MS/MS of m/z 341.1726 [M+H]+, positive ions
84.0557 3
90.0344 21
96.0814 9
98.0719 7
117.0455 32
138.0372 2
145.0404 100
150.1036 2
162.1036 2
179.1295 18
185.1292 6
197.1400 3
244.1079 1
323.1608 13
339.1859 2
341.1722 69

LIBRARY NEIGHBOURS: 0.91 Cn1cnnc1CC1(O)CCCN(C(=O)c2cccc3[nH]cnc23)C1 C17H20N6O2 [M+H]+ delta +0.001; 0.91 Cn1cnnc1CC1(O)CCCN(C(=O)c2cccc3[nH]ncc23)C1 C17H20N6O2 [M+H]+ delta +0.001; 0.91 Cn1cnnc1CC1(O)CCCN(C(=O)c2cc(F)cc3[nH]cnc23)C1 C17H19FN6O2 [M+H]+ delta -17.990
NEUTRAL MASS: 340.1648
CANDIDATE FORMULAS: C17H20N6O2 (+1.6 ppm), C16H30ClFO2S (+4.2 ppm), C16H24N2O6 (+5.5 ppm), C17H22F6 (+8.1 ppm), C10H25N6O5P (+8.6 ppm); 49 CHNOPSFCl formulas within 10 ppm
FORMULA: C17H20N6O2
FRAGMENTS: 323.1608 C17H19N6O+; 197.1400 C9H17N4O+; 179.1295 C9H15N4+; 145.0404 C8H5N2O+; 117.0455 C7H5N2+; 98.0719 C4H8N3+; 96.0814 C6H10N+
SMILES: O=C(c1cccc2cn[nH]c12)N1CCCC(O)(Cc2nncn2C)C1
INSTRUMENT: Bruker timsTOF Pro 2
COLLISION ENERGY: 20/40/60 eV combined
CCS: 176.6
